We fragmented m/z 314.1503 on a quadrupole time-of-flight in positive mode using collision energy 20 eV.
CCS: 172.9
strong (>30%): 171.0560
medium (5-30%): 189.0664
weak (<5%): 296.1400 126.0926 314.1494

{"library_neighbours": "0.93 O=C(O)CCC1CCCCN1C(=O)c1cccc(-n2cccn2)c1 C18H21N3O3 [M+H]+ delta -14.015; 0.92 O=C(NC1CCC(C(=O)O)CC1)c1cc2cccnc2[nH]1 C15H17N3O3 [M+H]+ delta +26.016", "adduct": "[M+H]+", "neutral_mass": "313.1426", "formula": "C17H19N3O3", "precursor_ion": "C17H20N3O3+", "fragments": "171.0560 C10H7N2O+", "smiles": "CC(CN(C(=O)c1ccc(-n2cccn2)cc1)C1CC1)C(=O)O"}
